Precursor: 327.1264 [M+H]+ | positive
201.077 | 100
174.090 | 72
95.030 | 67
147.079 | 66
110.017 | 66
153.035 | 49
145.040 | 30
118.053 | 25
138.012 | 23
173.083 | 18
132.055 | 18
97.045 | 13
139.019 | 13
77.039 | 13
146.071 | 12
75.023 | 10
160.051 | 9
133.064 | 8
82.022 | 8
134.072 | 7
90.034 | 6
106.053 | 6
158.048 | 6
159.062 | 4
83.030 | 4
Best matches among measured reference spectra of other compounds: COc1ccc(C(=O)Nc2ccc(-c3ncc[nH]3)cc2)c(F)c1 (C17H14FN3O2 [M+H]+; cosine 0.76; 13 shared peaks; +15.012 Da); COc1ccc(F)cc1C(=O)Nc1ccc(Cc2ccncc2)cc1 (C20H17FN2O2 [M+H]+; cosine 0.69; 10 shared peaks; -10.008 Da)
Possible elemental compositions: C9H17ClF2N8O (+2.9 ppm), C17H18N4OS (-3.1 ppm), C17H15FN4O2 (+3.7 ppm); 54 CHNOPSFCl formulas within 10 ppm
What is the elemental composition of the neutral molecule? C17H15FN4O2
Structural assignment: COc1ccc(F)cc1C(=O)Nc1ccc(-c2ncn(C)n2)cc1
What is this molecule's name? 5-fluoro-2-methoxy-N-[4-(1-methyl-1H-1,2,4-triazol-3-yl)phenyl]benzamide
Instrument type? Bruker timsTOF Pro 2
Collision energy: 60 eV
CCS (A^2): 184.5
